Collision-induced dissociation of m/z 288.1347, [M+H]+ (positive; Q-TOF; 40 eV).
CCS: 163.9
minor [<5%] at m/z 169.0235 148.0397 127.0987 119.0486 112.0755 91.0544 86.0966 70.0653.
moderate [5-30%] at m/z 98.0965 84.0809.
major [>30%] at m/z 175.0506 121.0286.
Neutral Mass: 287.1270
Precursor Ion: C15H18N3O3+
Fragments: 175.0506 C9H7N2O2+; 98.0965 C6H12N+; 84.0809 C5H10N+
Diagnostic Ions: 84.0809 = tetrahydropyridinium (piperidine type)
Formula: C15H17N3O3
Rdbe: 9
Groups: amide; benzene ring; piperidine
Smiles: O=C(COc1ccccc1-c1nnco1)N1CCCCC1
